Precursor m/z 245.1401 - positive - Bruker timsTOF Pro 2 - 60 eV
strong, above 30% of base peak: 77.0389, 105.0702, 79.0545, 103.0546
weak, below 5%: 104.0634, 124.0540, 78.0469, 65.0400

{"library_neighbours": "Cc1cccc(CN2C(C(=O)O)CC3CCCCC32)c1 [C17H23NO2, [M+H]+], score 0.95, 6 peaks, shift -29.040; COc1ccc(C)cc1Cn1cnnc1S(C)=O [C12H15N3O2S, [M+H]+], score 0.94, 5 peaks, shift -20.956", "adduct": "[M+H]+", "neutral_mass": "244.1324", "candidate_formulas": "C13H16N4O (+1.7 ppm), C12H21ClN2O (-5.8 ppm), C7H18F2N4O3 (-7.7 ppm); 9 CHNOPSFCl formulas within 10 ppm", "formula": "C13H16N4O", "precursor_ion": "C13H17N4O+", "rdbe": "8", "smiles": "Cc1ccccc1CNC(=O)c1n[nH]c(C)c1N"}
